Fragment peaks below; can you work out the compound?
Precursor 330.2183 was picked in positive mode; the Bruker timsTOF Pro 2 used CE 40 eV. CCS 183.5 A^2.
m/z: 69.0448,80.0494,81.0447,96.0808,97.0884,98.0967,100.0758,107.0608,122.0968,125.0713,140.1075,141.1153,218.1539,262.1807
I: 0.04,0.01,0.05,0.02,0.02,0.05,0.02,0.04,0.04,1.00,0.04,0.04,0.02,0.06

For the [M+H]+ case the neutral comes to 330.2183 - 1.0073 = 329.2110 Da.
At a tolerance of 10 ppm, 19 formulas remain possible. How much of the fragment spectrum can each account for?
C16H28FN3O3 -1.4 ppm, 93%
C19H27N3O2 +2.1 ppm, 97%
C12H24FN9O +6.8 ppm, 93%
C16H31N3O2S -8.1 ppm, 93%
Record: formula C19H27N3O2; mass accuracy +2.1 ppm; RDBE 8; chosen by fragment support.
Here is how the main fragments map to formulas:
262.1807 C16H24NO2+, loss of C3H4N2
141.1153 C8H15NO+, loss of C11H13N2O
125.0713 C6H9N2O+, loss of C13H19NO
122.0968 C8H12N+, loss of C11H16N2O2
107.0608 C6H7N2+, loss of C13H21NO2
98.0967 C6H12N+, loss of C13H16N2O2
81.0447 C4H5N2+, loss of C15H23NO2
Matched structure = 1-[4-(2,5-dimethylphenoxy)piperidin-1-yl]-3-(1H-pyrazol-1-yl)propan-2-ol, C19H27N3O2, Cc1ccc(C)c(OC2CCN(CC(O)Cn3cccn3)CC2)c1
